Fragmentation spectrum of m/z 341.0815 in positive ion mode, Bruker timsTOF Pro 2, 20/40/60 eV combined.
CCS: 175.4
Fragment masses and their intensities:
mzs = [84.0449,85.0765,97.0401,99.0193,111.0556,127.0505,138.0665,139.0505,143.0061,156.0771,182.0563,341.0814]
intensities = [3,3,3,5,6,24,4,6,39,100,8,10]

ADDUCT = [M+H]+
FORMULA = C14H14ClFN4O3
NAME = N-[(2-chloro-6-fluorophenyl)methyl]-2,4-dioxo-1,3,7-triazaspiro[4.4]nonane-7-carboxamide
SMILES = O=C1NC(=O)C2(CCN(C(=O)NCc3c(F)cccc3Cl)C2)N1
